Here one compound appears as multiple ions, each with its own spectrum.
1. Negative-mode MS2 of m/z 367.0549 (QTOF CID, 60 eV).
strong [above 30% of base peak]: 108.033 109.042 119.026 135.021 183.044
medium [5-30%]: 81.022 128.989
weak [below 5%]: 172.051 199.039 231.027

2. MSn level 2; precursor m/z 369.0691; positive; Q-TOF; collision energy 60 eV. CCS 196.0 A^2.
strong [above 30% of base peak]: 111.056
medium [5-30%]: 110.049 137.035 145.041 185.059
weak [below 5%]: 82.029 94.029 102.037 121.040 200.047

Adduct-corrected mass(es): 368.0622 from 367.0549 as [M-H]-, 368.0618 from 369.0691 as [M+H]+.
Q: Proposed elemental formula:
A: C14H16N4O4S2
Q: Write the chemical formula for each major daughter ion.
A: from the [M-H]- precursor, 231.027 C8H11N2O2S2-, 135.021 C6H3N2O2-, 119.026 C6H3N2O-, 109.042 C5H5N2O-, 108.033 C5H4N2O-
Q: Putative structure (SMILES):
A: O=C(Nc1cnccc1O)c1cc(S(=O)(=O)N2CCSCC2)c[nH]1
